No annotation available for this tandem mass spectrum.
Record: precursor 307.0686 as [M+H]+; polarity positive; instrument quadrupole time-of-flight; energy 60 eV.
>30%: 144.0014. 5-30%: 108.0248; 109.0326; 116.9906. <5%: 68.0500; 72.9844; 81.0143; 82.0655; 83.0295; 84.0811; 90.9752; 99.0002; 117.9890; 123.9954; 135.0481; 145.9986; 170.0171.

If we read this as [M+H]+, the neutral should be 307.0686 - 1.0073 = 306.0613 Da.
Accurate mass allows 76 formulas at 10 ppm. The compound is C12H16ClFN2O2S (+2.7 ppm, 5 rings plus double bonds).
The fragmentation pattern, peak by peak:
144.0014 C6H4ClFN+, loss of C6H13NO2S
109.0326 C3H9O2S+, loss of C9H8ClFN2
108.0248 C6H3FN+, loss of C6H14ClNO2S
Possible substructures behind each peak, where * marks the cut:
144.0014 *Cc1c(Cl)ccnc1F
108.0248 *Cc1c(*)ccnc1F
Which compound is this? 4-chloro-2-fluoro-3-[(3-methanesulfonylpiperidin-1-yl)methyl]pyridine, C12H16ClFN2O2S, SMILES CS(=O)(=O)C1CCCN(Cc2c(Cl)ccnc2F)C1.
